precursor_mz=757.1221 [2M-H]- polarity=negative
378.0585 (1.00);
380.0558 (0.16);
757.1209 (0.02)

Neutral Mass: 379.0645
Formula: C18H18ClNO4S
Instrument: Bruker timsTOF Pro 2
Collision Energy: 20 eV
Ccs: 254.2
